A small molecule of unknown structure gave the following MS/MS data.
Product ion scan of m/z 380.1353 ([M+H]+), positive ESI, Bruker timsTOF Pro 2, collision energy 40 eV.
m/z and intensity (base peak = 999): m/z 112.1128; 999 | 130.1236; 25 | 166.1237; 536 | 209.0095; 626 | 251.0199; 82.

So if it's [M+H]+, the molecule itself is 380.1353 - 1.0073 = 379.1280 Da.
Formula: C16H21ClF3N3O2, +1.5 ppm, RDBE 6 (one of 112 candidates at 10 ppm).
Sub-formulas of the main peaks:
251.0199 C9H7ClF3N2O+, loss of C7H15NO
209.0095 C7H5ClF3N2+, loss of C9H17NO2
112.1128 C7H14N+, loss of C9H8ClF3N2O2
Q: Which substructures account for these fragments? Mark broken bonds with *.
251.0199 *C(=O)CCNc1ncc(C(F)(F)F)cc1Cl
209.0095 *CNc1ncc(C(F)(F)F)cc1Cl
112.1128 *N1CCCC1C(*)(C)C
Result: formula C16H21ClF3N3O2, SMILES CC(C)(O)C1CCCN1C(=O)CCNc1ncc(C(F)(F)F)cc1Cl
